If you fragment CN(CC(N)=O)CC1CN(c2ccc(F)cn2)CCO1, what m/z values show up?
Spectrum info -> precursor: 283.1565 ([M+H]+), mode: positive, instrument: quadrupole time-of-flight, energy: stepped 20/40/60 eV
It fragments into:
[195.094 (100)[C10H12FN2O+]  283.158 (97)[C13H20FN4O2+]  139.068 (52)[C7H8FN2+]  96.025 (22)[C5H3FN+]  151.068 (11)[C8H8FN2+]  125.052 (8)[C6H6FN2+]  137.052 (7)[C7H6FN2+]  238.136 (6)[C12H17FN3O+]  193.078 (4)[C10H10FN2O+]  169.078 (4)[C8H10FN2O+]  123.037 (4)[C6H4FN2+]  153.083 (4)[C8H10FN2+]  183.094 (4)[C9H12FN2O+]  112.057 (3)  181.078 (2)[C9H10FN2O+]  76.019 (2)]
